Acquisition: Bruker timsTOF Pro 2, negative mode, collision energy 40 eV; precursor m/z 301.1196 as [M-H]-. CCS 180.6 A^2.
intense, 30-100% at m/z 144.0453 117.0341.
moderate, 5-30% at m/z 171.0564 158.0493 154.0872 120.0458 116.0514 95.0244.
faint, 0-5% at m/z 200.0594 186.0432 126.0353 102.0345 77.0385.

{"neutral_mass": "302.1267", "precursor_ion": "C16H17N2O4-", "formula": "C16H18N2O4", "groups": "carboxylic acid; amide; benzene ring", "smiles": "CC(C)(C)C(NC(=O)c1coc(-c2ccccc2)n1)C(=O)O"}
